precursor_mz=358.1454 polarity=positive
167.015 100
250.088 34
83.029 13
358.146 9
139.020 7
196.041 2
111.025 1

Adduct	[M+H]+
Neutral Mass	357.1376
Candidate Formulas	C20H20FNO4 (+1.4 ppm), C13H17F6N5 (-1.9 ppm), C10H19ClF3N9 (-6.4 ppm); 69 CHNOPSFCl formulas within 10 ppm
Formula	C20H20FNO4
Precursor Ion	C20H21FNO4+
Fragments	250.088 C13H13FNO3+; 167.015 C8H4FO3+; 139.020 C7H4FO2+
Smiles	Cc1ccc(OC2CCN(C(=O)c3ccc(C(=O)O)cc3F)CC2)cc1
Instrument	Bruker timsTOF Pro 2
Collision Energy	stepped 20/40/60 eV
Ccs	191.0
